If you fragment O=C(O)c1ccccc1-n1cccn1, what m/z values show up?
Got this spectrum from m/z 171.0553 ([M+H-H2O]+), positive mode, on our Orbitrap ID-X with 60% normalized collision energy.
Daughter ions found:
65.0387 10
89.0388 100 C7H5+
90.0341 25
95.0494 14 C6H7O+
104.0260 15 C7H4O+
116.0499 60
130.0406 13
142.0532 11 C9H6N2+
